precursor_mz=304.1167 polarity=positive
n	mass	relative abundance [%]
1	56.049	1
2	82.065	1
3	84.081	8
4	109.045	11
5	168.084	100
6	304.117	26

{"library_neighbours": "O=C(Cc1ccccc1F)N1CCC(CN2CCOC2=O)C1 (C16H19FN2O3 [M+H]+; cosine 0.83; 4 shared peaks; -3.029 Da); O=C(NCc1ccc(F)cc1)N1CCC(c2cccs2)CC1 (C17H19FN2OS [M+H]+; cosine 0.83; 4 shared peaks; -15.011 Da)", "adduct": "[M+H]+", "formula": "C17H18FNOS", "precursor_ion": "C17H19FNOS+", "fragments": "168.084 C9H14NS+, 109.045 C7H6F+, 84.081 C5H10N+", "smiles": "C(C(=O)N1CCC(c2ccsc2)CC1)c1ccc(F)cc1", "instrument": "Orbitrap ID-X", "collision_energy": "NCE 30"}
